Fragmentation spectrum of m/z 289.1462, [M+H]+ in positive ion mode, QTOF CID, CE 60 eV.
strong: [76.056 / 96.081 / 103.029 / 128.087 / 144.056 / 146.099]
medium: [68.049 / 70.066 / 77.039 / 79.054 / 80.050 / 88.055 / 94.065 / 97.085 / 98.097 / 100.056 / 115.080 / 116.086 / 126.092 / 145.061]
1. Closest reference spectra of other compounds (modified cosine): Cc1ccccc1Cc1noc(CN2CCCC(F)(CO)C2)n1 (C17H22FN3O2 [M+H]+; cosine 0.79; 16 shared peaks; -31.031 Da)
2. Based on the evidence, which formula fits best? C15H17FN4O
3. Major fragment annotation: 144.056 C8H6N3+, 128.087 C7H11FN+, 96.081 C6H10N+
4. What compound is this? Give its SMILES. N#Cc1ccc2ncc(CN3CCCC(F)(CO)C3)n2c1
